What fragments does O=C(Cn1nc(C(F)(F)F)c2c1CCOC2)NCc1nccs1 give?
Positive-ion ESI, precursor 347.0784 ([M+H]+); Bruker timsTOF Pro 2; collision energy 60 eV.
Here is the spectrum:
++ [5-30%]	86.0064; 101.0203; 113.0175; 127.0355; 128.0310; 155.0421; 183.0371; 205.0591
+++ [above 30% of base peak]	98.0065; 148.0376; 175.0484
CCS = 168.9
